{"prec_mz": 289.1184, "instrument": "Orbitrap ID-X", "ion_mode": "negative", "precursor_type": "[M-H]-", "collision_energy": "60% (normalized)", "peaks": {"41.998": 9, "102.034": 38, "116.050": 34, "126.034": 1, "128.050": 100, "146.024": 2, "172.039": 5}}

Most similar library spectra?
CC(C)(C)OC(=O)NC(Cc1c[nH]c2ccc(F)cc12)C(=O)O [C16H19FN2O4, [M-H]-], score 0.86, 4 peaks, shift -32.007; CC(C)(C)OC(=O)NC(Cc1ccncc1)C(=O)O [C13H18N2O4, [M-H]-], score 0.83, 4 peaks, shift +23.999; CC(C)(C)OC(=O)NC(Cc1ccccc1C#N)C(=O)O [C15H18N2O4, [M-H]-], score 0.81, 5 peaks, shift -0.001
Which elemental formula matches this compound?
C15H18N2O4
Any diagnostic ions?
41.998 = cyanate
What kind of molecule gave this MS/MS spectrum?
Organic acids and derivatives / Carboxylic acids and derivatives
Which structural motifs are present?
carboxylic acid; nitrile; carbamate; benzene ring
Structure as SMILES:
CC(C)(C)OC(=O)NC(Cc1ccc(C#N)cc1)C(=O)O
